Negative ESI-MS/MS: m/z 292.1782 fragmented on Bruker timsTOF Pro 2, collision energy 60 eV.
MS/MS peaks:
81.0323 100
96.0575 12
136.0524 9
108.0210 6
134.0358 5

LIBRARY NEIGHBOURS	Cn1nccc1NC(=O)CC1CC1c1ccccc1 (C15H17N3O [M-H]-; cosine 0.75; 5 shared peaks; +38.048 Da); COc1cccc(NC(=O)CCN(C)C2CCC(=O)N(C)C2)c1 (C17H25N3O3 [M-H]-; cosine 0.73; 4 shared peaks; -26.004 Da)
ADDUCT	[M-H]-
NEUTRAL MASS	293.1852
FORMULA	C14H23N5O2
FRAGMENTS	136.0524 C6H6N3O-, 108.0210 C4H2N3O-, 96.0575 C4H6N3-
GROUPS	amide; urea; pyrazole
SMILES	Cn1ccc(NC(=O)CCNC(=O)NC2CCCCC2)n1
